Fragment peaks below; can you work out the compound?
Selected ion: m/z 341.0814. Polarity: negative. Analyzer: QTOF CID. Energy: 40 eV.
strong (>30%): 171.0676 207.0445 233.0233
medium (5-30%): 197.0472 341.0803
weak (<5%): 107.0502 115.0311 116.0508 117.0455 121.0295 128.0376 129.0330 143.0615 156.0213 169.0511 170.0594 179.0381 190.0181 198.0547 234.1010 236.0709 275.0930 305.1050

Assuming [M-H]-, subtracting the adduct gives 341.0814 + 1.0073 = 342.0887 Da for the neutral.
Of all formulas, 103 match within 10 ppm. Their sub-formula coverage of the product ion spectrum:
C12H12F2N6O4 -0.4 ppm, 99%
C17H15ClN4O2 +0.9 ppm, 99%
C10H15ClN10S -1.1 ppm, 99%
C17H15ClN4O2 and C12H12F2N6O4 explain the fragments about equally well. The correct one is C17H15ClN4O2 (+0.9 ppm, RDBE 12).
Fragment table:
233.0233 C10H6ClN4O-, loss of C7H8O
207.0445 C9H8ClN4-, loss of C8H6O2
197.0472 C10H5N4O-, loss of C7H9ClO
190.0181 C9H5ClN3-, loss of C8H9NO2
171.0676 C9H7N4-, loss of C8H7ClO2
107.0502 C7H7O-, loss of C10H7ClN4O
These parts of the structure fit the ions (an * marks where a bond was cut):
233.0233 *C(=O)Nc1ccc(-c2n[nH]c(C)n2)c(Cl)c1
207.0445 *Nc1ccc(-c2n[nH]c(C)n2)c(Cl)c1
197.0472 *C(=O)Nc1ccc(-c2n[nH]c(C)n2)c(*)c1
190.0181 *c1ccc(-c2n[nH]c(C)n2)c(Cl)c1
Identification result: N-[3-chloro-4-(5-methyl-1H-1,2,4-triazol-3-yl)phenyl]-2-cyclopropylfuran-3-carboxamide (C17H15ClN4O2) with SMILES [nH]1nc(-c2ccc(NC(=O)c3ccoc3C3CC3)cc2Cl)nc1C.
Other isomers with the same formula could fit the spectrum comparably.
